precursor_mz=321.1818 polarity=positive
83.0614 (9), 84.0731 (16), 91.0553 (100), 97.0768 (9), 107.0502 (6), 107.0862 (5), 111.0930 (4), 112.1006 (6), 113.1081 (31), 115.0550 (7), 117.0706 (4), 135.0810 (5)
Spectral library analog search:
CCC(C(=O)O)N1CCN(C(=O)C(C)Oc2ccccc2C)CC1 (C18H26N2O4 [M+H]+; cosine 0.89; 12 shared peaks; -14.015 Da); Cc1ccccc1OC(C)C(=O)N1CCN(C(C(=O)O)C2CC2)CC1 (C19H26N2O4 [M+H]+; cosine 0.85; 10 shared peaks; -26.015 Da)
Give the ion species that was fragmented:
[M+H]+
Formulas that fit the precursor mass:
C20H23F3 (-2.1 ppm), C17H24N2O4 (+2.9 ppm), C17H24F4O (-5.6 ppm), C18H25FN2S (+7.1 ppm); 27 CHNOPSFCl formulas within 10 ppm
MolecularFormula:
C17H24N2O4
Exercise: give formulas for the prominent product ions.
115.0550 C9H7+, 113.1081 C6H13N2+, 97.0768 C5H9N2+, 91.0553 C7H7+, 83.0614 C4H7N2+
RDBE:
7
Canonical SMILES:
Cc1ccccc1OC(C)C(=O)N1CCN(C(C)C(=O)O)CC1
Name:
2-{4-[2-(2-methylphenoxy)propanoyl]piperazin-1-yl}propanoic acid
Which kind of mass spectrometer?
Bruker timsTOF Pro 2
Energy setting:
60 eV
CCS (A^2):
174.0
